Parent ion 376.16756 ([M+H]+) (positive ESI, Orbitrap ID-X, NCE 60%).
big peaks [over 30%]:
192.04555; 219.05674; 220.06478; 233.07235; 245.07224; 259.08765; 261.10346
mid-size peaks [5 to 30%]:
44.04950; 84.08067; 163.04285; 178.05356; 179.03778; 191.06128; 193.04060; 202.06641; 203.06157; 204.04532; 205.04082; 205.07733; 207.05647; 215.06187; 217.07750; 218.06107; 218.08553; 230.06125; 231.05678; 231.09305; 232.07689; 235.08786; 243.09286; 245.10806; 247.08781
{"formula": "C19H22FN3O4", "precursor_ion": "C19H23FN3O4+", "fragments": "261.10346 C14H14FN2O2+, 245.07224 C13H10FN2O2+, 219.05674 C11H8FN2O2+", "class": "Organoheterocyclic compounds > Quinolines and derivatives > Quinoline carboxylic acids", "smiles": "C1CC1n1cc(C(=O)O)c(=O)c2cc(F)c(N3CCNC(C)C3)c(OC)c21", "name": "Gatifloxacin"}
